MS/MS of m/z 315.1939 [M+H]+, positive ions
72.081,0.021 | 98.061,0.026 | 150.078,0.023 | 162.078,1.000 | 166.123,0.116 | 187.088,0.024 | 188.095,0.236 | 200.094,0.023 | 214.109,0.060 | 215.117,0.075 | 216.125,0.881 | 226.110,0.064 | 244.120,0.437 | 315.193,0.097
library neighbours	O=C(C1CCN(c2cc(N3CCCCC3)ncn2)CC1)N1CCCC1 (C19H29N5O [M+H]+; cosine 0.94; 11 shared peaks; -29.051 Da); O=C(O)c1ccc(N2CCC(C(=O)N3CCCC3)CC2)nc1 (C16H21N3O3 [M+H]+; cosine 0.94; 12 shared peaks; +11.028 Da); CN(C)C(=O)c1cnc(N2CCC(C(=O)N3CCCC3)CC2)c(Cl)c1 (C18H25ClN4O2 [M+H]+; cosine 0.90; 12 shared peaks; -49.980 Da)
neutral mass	314.1855
candidate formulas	C16H22N6O (+3.5 ppm), C16H30N2S2 (+5.0 ppm), C18H31ClS (+9.9 ppm); 22 CHNOPSFCl formulas within 10 ppm
formula	C16H22N6O
precursor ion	C16H23N6O+
groups	amide; piperidine; pyrrolidine; pyrazole; pyrimidine
smiles	O=C(C1CCN(c2ncnc3c2cnn3C)CC1)N1CCCC1
name	1-{1-methyl-1H-pyrazolo[3,4-d]pyrimidin-4-yl}-4-(pyrrolidine-1-carbonyl)piperidine
instrument	Bruker timsTOF Pro 2
collision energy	40 eV
ccs	173.9
